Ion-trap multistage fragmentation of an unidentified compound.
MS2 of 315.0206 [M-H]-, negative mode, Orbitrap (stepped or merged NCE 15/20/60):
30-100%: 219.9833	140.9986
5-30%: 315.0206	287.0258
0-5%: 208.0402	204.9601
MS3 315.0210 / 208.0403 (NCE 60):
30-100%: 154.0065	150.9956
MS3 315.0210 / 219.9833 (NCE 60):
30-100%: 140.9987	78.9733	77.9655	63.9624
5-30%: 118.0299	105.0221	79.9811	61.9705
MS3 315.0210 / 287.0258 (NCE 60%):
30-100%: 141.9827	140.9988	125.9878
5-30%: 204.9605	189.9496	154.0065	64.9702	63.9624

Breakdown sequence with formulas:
C12H12ClN2O4S-, minus C5H5NO gives C7H7ClNO3S-
C12H12ClN2O4S-, minus CO gives C11H12ClN2O3S-
{"formula": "C12H13ClN2O4S", "smiles": "O(C)c1ccc(S(=O)(=O)NCCc2cnoc2)cc1Cl"}
